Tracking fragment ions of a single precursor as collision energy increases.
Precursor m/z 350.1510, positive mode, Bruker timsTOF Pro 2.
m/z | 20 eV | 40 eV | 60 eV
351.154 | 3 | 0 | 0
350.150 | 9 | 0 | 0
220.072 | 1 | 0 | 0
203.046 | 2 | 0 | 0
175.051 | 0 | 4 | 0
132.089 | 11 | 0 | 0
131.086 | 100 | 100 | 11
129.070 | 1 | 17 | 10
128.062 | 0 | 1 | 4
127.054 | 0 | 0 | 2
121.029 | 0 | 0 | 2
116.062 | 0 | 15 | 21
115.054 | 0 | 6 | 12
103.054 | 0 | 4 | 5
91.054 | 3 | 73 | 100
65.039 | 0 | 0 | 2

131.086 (C10H11+) is most intense at low collision energy but is overtaken by 91.054 (C7H7+) at high collision energy.
Adduct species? [M+H]+. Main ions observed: 131.086 C10H11+, 129.070 C10H9+, 116.062 C9H8+, 115.054 C9H7+, 91.054 C7H7+. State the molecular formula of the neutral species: C20H19N3O3. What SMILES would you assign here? O=C(COc1ccccc1-c1nnco1)NC(c1ccccc1)C1CC1.
